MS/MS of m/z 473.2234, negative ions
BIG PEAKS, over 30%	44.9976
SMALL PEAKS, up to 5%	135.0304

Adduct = [M+HCOO]-
Formula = C23H32N4O2S
Smiles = COCCCNC(=O)C1CCN(c2ccc(Sc3ccc(C(C)C)cc3)nn2)CC1
Name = N-(3-METHOXYPROPYL)-1-(6-{[4-(PROPAN-2-YL)PHENYL]SULFANYL}PYRIDAZIN-3-YL)PIPERIDINE-4-CARBOXAMIDE
Instrument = Orbitrap ID-X
Collision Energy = NCE 15
